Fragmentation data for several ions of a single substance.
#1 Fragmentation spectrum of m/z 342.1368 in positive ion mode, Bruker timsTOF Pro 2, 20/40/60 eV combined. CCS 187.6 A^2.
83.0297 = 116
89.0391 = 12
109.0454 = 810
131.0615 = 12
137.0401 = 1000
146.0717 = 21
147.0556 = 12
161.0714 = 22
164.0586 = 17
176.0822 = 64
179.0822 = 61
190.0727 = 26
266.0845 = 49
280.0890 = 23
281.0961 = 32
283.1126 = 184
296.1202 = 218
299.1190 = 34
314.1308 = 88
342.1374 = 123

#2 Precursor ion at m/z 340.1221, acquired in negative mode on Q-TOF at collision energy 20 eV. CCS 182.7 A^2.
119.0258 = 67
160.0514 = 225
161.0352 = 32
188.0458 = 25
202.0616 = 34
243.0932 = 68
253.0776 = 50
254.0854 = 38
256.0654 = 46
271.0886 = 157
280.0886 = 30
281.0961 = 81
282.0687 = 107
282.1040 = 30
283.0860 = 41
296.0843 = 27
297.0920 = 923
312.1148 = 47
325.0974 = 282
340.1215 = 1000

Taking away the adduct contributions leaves 341.1295 from 342.1368 as [M+H]+, 341.1294 from 340.1221 as [M-H]-.
Q: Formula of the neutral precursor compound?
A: C17H16FN5O2
Q: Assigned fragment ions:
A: from the [M+H]+ precursor, 266.0845 C14H9FN5+; 137.0401 C8H6FO+; 109.0454 C7H6F+
Q: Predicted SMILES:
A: COc1ccc(NC(=O)c2cc(F)ccc2C)cc1-n1nnnc1C
